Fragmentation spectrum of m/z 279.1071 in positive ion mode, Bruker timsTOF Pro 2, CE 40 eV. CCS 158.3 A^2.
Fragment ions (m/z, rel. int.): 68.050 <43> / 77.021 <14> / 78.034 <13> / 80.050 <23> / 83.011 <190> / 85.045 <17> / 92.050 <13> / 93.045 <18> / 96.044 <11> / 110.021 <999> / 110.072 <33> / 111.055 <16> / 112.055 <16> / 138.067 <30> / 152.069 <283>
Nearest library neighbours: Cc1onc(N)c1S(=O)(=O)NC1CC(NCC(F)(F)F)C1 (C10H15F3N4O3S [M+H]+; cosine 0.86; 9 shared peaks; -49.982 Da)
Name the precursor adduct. [M+H]+
Predicted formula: C10H13F3N4O2
Annotate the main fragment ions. 152.069 C6H9F3N+; 110.021 C3H3F3N+; 83.011 C2H2F3+
Unsaturation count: 5
Functional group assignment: amide; secondary amine; trifluoromethyl
Putative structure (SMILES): Cc1nc(C(=O)NC2CC(NCC(F)(F)F)C2)no1
